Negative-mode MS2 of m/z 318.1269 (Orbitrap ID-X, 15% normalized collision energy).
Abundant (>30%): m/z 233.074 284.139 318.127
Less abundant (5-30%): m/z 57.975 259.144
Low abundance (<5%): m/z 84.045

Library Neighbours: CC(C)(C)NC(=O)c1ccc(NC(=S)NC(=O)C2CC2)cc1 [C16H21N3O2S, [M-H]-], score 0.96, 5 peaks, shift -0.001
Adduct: [M-H]-
Formula: C16H21N3O2S
Smiles: CC(C)CC(=O)Nc1ccc(NC(=S)NC(=O)C2CC2)cc1
